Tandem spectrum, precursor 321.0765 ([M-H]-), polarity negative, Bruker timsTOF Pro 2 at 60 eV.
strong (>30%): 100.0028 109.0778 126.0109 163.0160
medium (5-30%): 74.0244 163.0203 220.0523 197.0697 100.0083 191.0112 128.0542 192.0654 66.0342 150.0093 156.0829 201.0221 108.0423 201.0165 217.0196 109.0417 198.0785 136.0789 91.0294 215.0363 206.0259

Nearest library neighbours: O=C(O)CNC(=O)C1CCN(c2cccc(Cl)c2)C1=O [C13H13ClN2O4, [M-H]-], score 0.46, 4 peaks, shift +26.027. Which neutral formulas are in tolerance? C14H15ClN4O3 (+1.6 ppm), C11H22Cl2F2N2S (-3.4 ppm), C8H16ClN8O2P (+4.8 ppm), C15H15F5S (+7.2 ppm), C12H14ClF3N4O (+9.2 ppm); 85 CHNOPSFCl formulas within 10 ppm. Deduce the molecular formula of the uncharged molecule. C14H15ClN4O3. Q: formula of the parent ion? C14H14ClN4O3-. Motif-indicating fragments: 74.0244 = glycinate. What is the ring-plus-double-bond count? 9. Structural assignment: n1nc(C(=O)NCC(=O)O)c(CCC)n1-c1cccc(Cl)c1.
